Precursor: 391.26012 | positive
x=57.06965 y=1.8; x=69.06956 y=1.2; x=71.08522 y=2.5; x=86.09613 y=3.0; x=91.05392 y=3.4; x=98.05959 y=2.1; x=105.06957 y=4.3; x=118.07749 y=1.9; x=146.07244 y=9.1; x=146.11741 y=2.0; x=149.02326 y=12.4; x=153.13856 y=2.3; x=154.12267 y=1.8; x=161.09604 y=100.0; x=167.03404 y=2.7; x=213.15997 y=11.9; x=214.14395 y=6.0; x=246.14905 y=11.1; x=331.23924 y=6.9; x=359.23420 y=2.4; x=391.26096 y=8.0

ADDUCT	[M+H]+
FORMULA	C22H34N2O4
FRAGMENTS	331.23924 C20H31N2O2+; 246.14905 C15H20NO2+; 213.15997 C11H21N2O2+; 161.09604 C11H13O+; 146.07244 C10H10O+
DIAGNOSTIC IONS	86.09613 = leucine/isoleucine immonium
SMILES	COC(=O)C(CC(C)C)NC(=O)CCCNC(=O)c1ccc(C(C)(C)C)cc1
INSTRUMENT	Orbitrap ID-X
COLLISION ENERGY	merged NCE 20/30/60
